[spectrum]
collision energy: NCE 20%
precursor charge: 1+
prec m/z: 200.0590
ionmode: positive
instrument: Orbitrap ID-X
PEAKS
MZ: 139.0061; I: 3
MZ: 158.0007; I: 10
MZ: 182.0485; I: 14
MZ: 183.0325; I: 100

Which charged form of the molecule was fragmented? [M+H]+. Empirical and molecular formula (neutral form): C8H10ClN3O. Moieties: amide; primary amine; pyridine; aryl chloride. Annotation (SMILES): NCCNC(=O)c1ccc(Cl)cn1. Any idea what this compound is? Lazabemide.
